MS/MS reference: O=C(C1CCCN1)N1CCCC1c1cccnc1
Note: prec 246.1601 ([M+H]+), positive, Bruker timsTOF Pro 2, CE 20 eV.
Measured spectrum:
70.0653 | 52 "C4H8N+"
132.0807 | 6 "C9H10N+"
149.1080 | 100 "C9H13N2+"
165.1020 | 2 "C9H13N2O+"
177.1022 | 9 "C10H13N2O+"
246.1604 | 67 "C14H20N3O+"
CCS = 158.8
